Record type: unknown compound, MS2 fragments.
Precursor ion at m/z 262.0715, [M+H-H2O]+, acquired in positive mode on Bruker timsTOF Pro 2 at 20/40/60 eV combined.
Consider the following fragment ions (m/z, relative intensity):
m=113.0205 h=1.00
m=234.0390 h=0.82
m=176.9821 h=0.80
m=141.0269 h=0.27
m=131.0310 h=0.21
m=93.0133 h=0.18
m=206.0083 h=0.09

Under [M+H-H2O]+, neutral M equals 262.0715 + 17.0033 = 279.0748 Da.
Candidates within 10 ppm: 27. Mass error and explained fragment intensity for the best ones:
C9H9F4N5O +1.7 ppm, 76%
C11H15F2NO3S +2.6 ppm, 100%
C8H14ClN5O4 +4.9 ppm, 95%
C8H13F4NO5 +6.5 ppm, 86%
Only C11H15F2NO3S explains m/z 93.0133, assigning it to C6H2F+; C8H14ClN5O4 does not.
Top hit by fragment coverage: C11H15F2NO3S [+2.6 ppm, RDBE 4]
Fragment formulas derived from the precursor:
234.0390 C9H10F2NO2S+, loss of ethylene (C2H4)
206.0083 C7H6F2NO2S+, loss of C4H8
176.9821 C6H3F2O2S+, loss of C5H11N
113.0205 C6H3F2+, loss of C5H11NO2S
93.0133 C6H2F+, loss of C5H12FNO2S
Candidate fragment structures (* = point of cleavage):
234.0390 *C(CC)NS(=O)(=O)c1ccc(F)c(F)c1
206.0083 *C(*)NS(=O)(=O)c1ccc(F)c(F)c1
176.9821 *S(=O)(=O)c1ccc(F)c(F)c1
113.0205 *c1ccc(F)c(F)c1
Result: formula C11H15F2NO3S, SMILES CCC(CCO)NS(=O)(=O)c1ccc(F)c(F)c1
